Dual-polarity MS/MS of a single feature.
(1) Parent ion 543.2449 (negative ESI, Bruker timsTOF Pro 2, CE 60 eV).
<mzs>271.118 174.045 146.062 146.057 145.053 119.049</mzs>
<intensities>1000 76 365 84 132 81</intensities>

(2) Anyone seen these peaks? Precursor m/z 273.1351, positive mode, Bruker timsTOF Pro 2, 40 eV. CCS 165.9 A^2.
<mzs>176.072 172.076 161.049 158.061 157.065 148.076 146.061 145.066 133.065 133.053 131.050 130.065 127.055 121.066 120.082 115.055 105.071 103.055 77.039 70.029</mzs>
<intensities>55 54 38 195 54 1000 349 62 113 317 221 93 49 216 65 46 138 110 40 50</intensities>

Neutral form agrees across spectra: 272.1261 from 543.2449 as [2M-H]-, 272.1278 from 273.1351 as [M+H]+.
1. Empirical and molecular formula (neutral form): C14H16N4O2
2. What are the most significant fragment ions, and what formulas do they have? from the [M+H]+ precursor, 148.076 C9H10NO+; 146.061 C9H8NO+; 133.053 C6H5N4+; 131.050 C9H7O+; 121.066 C8H9O+
3. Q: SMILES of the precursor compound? c1cc2c(cc1O)CN(C(=O)c1cnnn1CC)CC2
